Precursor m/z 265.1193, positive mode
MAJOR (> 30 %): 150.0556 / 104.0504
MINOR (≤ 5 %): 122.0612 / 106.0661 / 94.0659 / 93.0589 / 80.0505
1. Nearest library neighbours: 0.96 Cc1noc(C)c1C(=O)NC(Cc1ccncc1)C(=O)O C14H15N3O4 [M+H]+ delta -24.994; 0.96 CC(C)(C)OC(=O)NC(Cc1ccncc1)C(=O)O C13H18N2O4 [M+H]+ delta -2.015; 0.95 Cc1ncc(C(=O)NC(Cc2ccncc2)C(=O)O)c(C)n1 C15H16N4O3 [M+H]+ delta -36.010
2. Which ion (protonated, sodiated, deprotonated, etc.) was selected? [M+H]+
3. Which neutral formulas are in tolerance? C11H21O5P (-2.4 ppm), C13H16N2O4 (+3.8 ppm), C10H20N2O4S (-8.9 ppm), C8H14F2N6O2 (-9.9 ppm); 18 CHNOPSFCl formulas within 10 ppm
4. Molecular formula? C13H16N2O4
5. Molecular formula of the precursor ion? C13H17N2O4+
6. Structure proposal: O=C(NC(Cc1ccncc1)C(=O)O)C1CCOC1
7. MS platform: Bruker timsTOF Pro 2
8. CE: 40 eV
